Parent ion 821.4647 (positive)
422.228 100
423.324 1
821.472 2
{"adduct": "[2M+Na]+", "neutral_mass": "399.2383", "formula": "C20H29N7O2", "fragments": "422.228 C20H29N7NaO2+", "instrument": "Bruker timsTOF Pro 2", "collision_energy": "20 eV", "ccs": "290.7"}
